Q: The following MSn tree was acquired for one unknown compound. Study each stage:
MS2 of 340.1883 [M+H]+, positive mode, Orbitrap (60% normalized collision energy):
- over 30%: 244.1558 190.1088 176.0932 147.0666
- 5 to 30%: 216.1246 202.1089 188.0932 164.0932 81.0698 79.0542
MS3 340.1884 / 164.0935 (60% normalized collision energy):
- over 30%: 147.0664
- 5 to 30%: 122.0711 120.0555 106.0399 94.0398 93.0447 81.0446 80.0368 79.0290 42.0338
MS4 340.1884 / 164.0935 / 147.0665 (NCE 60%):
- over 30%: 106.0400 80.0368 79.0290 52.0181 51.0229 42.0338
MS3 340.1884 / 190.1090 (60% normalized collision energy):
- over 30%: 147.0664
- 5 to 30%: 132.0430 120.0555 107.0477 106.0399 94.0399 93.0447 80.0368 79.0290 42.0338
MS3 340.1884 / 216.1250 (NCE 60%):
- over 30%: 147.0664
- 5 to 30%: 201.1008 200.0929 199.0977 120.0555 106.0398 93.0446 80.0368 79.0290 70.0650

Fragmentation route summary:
C17H22N7O+, minus C10H12N2O gives C7H10N5+, minus H3N gives C7H7N4+
C17H22N7O+, minus C8H10N2O gives C9H12N5+
C17H22N7O+, minus C6H8N2O gives C11H14N5+
formula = C17H21N7O
smiles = Cc1nc(N2CCC(Cn3cnccc3=O)CC2)c2cnn(C)c2n1
